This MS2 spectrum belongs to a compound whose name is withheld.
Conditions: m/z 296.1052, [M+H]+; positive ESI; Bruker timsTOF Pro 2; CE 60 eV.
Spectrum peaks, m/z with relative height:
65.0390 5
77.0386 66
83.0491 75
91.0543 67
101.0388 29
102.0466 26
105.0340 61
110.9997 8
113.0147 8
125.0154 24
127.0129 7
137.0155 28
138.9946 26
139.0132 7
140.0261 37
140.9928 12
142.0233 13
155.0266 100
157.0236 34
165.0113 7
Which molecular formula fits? C15H18ClNO3
Structural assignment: c1(Cl)ccccc1C(CC(=O)OC)NC(=O)C1CC1C
